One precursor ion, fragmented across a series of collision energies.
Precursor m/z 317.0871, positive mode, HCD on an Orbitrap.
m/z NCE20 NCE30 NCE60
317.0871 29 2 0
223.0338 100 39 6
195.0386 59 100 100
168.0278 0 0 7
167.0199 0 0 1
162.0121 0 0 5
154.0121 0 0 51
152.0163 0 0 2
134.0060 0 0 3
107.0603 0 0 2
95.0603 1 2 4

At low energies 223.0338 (C10H8FN2OS+) dominates the spectrum; 195.0386 (C9H8FN2S+) does so at high energies.
{"adduct": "[M+H]+", "fragments": "223.0338 C10H8FN2OS+; 195.0386 C9H8FN2S+; 154.0121 C7H5FNS+", "formula": "C15H13FN4OS", "smiles": "n1c(N(C)CC(=O)Nc2cccnc2)sc2cccc(F)c12"}
